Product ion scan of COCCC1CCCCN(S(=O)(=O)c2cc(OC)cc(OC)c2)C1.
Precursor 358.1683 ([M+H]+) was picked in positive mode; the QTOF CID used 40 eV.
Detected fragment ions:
[77.040, 60] (C6H5+)
[79.055, 35] (C6H7+)
[81.071, 32] (C6H9+)
[82.066, 387] (C5H8N+)
[96.082, 57] (C6H10N+)
[98.097, 34] (C6H12N+)
[107.050, 123] (C7H7O+)
[109.066, 49] (C7H9O+)
[109.102, 51] (C8H13+)
[110.097, 65] (C7H12N+)
[122.037, 299] (C7H6O2+)
[124.113, 171] (C8H14N+)
[125.121, 191] (C8H15N+)
[137.061, 1000] (C8H9O2+)
[142.124, 57] (C8H16NO+)
[201.024, 50] (C8H9O4S+)
